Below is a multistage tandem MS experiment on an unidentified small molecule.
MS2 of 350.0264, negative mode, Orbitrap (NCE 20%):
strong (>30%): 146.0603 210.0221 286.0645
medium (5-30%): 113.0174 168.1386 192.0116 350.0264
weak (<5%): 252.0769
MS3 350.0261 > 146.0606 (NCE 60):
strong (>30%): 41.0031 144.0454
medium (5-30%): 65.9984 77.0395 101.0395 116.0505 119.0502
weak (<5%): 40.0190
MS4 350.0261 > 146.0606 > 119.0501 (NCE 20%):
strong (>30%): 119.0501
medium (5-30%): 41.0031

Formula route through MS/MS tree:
C14H12N3O4S2- -(C5H4N2O3S2)-> C9H8NO- -(CHN)-> C8H7O-
{"adduct": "[M-H]-", "formula": "C14H13N3O4S2", "name": "meloxicam", "smiles": "C(=O)(Nc1ncc(C)s1)C1=C(O)c2ccccc2S(=O)(=O)N1C"}
